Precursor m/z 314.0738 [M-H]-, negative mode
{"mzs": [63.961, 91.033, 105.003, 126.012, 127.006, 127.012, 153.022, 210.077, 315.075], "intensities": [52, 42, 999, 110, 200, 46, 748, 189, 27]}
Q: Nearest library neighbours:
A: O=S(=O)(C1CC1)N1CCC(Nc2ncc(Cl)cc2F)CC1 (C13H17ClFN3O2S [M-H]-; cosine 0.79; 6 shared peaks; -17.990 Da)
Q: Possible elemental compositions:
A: C13H15ClF5N (-0.8 ppm), C13H18ClN3O2S (+0.8 ppm), C11H17N5O2S2 (-4.1 ppm), C14H19ClNO3P (+6.2 ppm), C13H12F3N3O3 (-6.3 ppm); 57 CHNOPSFCl formulas within 10 ppm
Q: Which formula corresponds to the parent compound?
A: C13H18ClN3O2S
Q: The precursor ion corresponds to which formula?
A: C13H17ClN3O2S-
Q: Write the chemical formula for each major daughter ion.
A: 153.022 C7H6ClN2-; 127.006 C5H4ClN2-; 105.003 C3H5O2S-
Q: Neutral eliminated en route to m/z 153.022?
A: C6H11NO2S
Q: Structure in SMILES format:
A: O=S(=O)(C1CC1)N1CCC(Nc2ccncc2Cl)CC1
Q: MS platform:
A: Bruker timsTOF Pro 2
Q: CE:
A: 40 eV
Q: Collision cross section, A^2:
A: 169.9
